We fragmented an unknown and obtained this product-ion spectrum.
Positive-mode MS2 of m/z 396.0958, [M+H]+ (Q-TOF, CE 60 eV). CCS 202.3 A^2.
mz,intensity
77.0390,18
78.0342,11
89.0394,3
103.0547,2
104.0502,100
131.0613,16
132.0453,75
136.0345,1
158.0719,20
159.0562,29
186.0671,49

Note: [M+H]+ assumed; M = 396.0958 - 1.0073 = 395.0885 Da.
Considering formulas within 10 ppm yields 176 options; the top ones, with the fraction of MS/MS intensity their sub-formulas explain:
C17H18ClN3O6 +0.3 ppm, 100%
C19H9N9O2 +1.5 ppm, 100%
C19H17N5OS2 +2.7 ppm, 100%
No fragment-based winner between C19H17N5OS2 and C19H9N9O2; C19H17N5OS2 is assigned (+2.7 ppm, RDBE 14).
Product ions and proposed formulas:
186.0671 C10H8N3O+, loss of C9H10N2S2
158.0719 C9H8N3+, loss of C10H10N2OS2
132.0453 C8H6NO+, loss of C11H12N4S2
104.0502 C7H6N+, loss of C12H12N4OS2
77.0390 C6H5+, loss of C13H13N5OS2; phenyl
Parts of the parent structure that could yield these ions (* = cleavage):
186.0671 *C(=O)c1ccc(-n2cncn2)cc1C
158.0719 *c1ccc(-n2cncn2)cc1C
132.0453 *NC(=O)c1ccc(*)cc1C
Best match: Cc1ccc(-c2nc(NC(=O)c3ccc(-n4cncn4)cc3C)sc2C)s1 [C19H17N5OS2]
